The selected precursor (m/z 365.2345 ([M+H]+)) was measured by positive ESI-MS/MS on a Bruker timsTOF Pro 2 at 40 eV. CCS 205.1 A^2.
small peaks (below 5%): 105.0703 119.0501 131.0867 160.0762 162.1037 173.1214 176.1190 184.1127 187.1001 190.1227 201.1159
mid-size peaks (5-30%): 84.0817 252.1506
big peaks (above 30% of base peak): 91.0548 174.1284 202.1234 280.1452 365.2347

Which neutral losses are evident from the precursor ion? C5H11N (piperidine) to 280.1452
Neutral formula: C22H28N4O
Q: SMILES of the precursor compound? O=C(c1ccc(CNc2ncnc3c2CCCCC3)cc1)N1CCCCC1
What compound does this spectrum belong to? N-{[4-(piperidine-1-carbonyl)phenyl]methyl}-5H,6H,7H,8H,9H-cyclohepta[d]pyrimidin-4-amine
